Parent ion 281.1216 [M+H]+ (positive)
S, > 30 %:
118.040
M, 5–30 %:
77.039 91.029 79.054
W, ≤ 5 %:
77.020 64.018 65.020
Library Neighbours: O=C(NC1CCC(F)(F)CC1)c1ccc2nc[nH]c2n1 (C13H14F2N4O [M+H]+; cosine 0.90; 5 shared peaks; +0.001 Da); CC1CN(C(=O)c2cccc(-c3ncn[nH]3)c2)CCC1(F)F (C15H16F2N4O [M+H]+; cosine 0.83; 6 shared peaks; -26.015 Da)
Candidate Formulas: C12H21FO4S (-0.5 ppm), C13H14F2N4O (+2.7 ppm), C12H19ClF2N2O (-3.8 ppm), C13H17FN4S (-5.3 ppm), C12H18F2O5 (+7.5 ppm); 22 CHNOPSFCl formulas within 10 ppm
Formula: C13H14F2N4O
Fragments: 118.040 C6H4N3+, 79.054 C6H7+, 77.039 C6H5+, 77.020 C3H3F2+
Groups: amide, pyrimidine
Name: N-[(2,2-difluoro-3,3-dimethylcyclopropyl)methyl]-7H-pyrrolo[2,3-d]pyrimidine-4-carboxamide
Smiles: CC1(C)C(CNC(=O)c2ncnc3[nH]ccc23)C1(F)F
Instrument: Bruker timsTOF Pro 2
Collision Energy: 60 eV
Ccs: 164.0
